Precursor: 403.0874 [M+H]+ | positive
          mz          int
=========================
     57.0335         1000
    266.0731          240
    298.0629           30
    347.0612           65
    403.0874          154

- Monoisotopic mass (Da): 402.0805
- What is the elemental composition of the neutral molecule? C20H19ClN2O3S
- Which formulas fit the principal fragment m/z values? 347.0612 C17H16ClN2O2S+, 266.0731 C17H13ClN+, 57.0335 C3H5O+
- Connectivity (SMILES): CCC(=O)c1cc(-c2ccc(Cl)cc2)n(-c2ccc(S(N)(=O)=O)cc2)c1C
- Instrument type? Orbitrap ID-X
- Collision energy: NCE 20%
